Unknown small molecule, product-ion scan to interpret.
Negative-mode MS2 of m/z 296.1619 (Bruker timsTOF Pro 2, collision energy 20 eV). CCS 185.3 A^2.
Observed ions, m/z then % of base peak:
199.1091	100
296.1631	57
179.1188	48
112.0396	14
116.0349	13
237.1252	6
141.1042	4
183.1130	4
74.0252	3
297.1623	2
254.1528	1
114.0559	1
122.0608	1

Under [M-H]-, neutral M equals 296.1619 + 1.0073 = 297.1692 Da.
Considering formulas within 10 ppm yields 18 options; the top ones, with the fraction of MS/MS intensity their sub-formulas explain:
C14H23N3O4 +1.1 ppm, 99%
C12H28NO5P -4.5 ppm, 87%
C8H24N7O3P +4.6 ppm, 99%
Tied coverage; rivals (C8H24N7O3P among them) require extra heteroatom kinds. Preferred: C14H23N3O4, +1.1 ppm, RDBE 5.
Assign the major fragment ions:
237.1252 C12H17N2O3-, loss of C2H5NO
199.1091 C9H15N2O3-, loss of C5H7NO
183.1130 C9H15N2O2-, loss of C5H7NO2
179.1188 C10H15N2O-, loss of C4H7NO3
141.1042 C7H13N2O-, loss of C7H9NO3
112.0396 C5H6NO2-, loss of C9H16N2O2
74.0252 C2H4NO2-, loss of C12H18N2O2
Pieces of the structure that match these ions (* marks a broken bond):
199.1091 *OCC(=O)NC1CCC(=O)NC1(C)C
183.1130 *CC(=O)NC1CCC(=O)NC1(C)C
141.1042 *NC1CCC(=O)NC1(C)C
112.0396 *OC1CN(C(C)=O)C1
In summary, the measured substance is CC(=O)N1CC(OCC(=O)NC2CCC(=O)NC2(C)C)C1, of composition C14H23N3O4.
